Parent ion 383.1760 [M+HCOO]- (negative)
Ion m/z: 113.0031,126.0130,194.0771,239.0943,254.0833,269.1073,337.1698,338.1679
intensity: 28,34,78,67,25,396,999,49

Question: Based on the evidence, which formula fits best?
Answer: C16H26N4O2S
Question: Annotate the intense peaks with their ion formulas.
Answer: 337.1698 C16H25N4O2S-, 269.1073 C11H17N4O2S-, 194.0771 C9H12N3S-, 126.0130 C4H4N3S-
Question: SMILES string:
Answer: CSc1nnc(CCCNC(=O)C2(C)COC2)n1C1CCCC1
Question: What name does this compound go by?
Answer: N-{3-[4-cyclopentyl-5-(methylsulfanyl)-4H-1,2,4-triazol-3-yl]propyl}-3-methyloxetane-3-carboxamide
Question: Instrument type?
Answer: Bruker timsTOF Pro 2
Question: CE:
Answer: 20/40/60 eV combined
Question: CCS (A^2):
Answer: 191.8
